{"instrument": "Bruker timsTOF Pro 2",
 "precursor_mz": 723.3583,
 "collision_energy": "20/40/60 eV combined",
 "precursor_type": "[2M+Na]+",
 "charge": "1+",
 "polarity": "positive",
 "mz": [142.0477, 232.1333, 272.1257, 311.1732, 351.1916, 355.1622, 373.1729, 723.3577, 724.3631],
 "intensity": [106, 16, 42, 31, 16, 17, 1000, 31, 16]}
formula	C18H26N2O5
precursor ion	C36H52N4NaO10+
smiles	CC(NC(=O)c1ccc(C(C)(C)C)cc1)C(=O)NC(C(=O)O)C(C)O
